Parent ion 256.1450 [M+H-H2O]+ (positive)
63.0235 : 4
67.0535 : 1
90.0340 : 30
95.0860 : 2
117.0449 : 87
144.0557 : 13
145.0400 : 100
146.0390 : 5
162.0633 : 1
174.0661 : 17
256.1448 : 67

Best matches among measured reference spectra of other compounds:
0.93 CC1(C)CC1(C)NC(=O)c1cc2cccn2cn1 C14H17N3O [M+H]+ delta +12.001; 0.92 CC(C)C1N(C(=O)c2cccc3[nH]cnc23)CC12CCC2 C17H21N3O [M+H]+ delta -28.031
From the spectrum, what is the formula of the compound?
C15H19N3O2
Give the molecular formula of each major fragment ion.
174.0661 C9H8N3O+, 145.0400 C8H5N2O+, 144.0557 C8H6N3+, 117.0449 C7H5N2+
Resolved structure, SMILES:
O=C(NCC(CO)C1CCC1)c1cc2cccn2cn1
Which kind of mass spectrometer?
Bruker timsTOF Pro 2
Which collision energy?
20/40/60 eV combined
Collision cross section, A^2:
158.0
